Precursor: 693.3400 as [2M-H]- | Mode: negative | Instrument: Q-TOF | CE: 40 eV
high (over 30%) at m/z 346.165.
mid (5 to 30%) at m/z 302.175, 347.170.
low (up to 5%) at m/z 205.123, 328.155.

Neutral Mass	347.1733
Formula	C19H25NO5
Smiles	CCOc1ccc(C2(CNC(=O)C3CC3C(=O)O)CCOCC2)cc1
